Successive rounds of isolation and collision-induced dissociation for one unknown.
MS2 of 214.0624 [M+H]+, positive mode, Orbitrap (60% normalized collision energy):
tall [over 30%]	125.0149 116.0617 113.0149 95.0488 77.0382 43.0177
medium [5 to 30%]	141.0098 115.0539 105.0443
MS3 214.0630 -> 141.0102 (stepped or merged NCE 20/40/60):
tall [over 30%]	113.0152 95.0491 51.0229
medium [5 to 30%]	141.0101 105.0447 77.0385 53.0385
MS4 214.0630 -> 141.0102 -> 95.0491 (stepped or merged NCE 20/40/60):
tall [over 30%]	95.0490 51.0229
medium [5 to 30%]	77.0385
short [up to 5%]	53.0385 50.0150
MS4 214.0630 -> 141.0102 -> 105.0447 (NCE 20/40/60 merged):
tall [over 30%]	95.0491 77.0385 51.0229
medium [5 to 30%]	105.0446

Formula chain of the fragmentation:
C10H13ClNO2+ -(C3H7NO)-> C7H6ClO+
{"formula": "C10H12ClNO2", "class": "Carboxylic acids and derivatives", "smiles": "CCC(N)(C(=O)O)c1cccc(Cl)c1", "name": "2-amino-2-(3-chlorophenyl)butanoic acid"}
